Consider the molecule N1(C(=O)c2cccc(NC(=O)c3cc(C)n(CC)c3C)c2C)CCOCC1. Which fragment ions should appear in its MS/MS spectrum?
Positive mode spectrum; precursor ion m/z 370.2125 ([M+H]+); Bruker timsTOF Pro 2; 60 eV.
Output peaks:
- S [> 30 %]: 150.092 [C9H12NO+]; 122.061 [C7H8NO+]; 96.081 [C6H10N+]
- M [5–30 %]: 94.066 [C6H8N+]; 124.113 [C8H14N+]; 95.073 [C6H9N+]; 81.058 [C5H7N+]; 80.050 [C5H6N+]
Collision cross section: 200.5
